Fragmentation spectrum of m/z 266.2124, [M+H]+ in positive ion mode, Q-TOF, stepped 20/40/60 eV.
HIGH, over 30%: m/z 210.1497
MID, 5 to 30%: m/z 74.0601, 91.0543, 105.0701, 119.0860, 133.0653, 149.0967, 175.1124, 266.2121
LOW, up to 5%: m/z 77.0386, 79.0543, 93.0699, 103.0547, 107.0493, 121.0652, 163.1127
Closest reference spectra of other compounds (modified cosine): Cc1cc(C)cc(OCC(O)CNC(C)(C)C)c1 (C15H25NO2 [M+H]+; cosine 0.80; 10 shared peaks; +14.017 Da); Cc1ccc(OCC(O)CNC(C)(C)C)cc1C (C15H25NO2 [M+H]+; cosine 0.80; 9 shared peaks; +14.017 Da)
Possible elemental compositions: C13H28FNO3 (-0.7 ppm), C9H27N7S (+1.0 ppm), C16H27NO2 (+3.6 ppm), C11H28ClN5 (+6.8 ppm), C9H24FN7O (+9.4 ppm)
Predicted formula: C16H27NO2
Assign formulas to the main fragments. 210.1497 C12H20NO2+, 175.1124 C12H15O+, 149.0967 C10H13O+, 133.0653 C9H9O+, 119.0860 C9H11+, 105.0701 C8H9+, 91.0543 C7H7+, 74.0601 C3H8NO+
Tentative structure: CC(C)c1ccc(OCC(O)CNC(C)(C)C)cc1
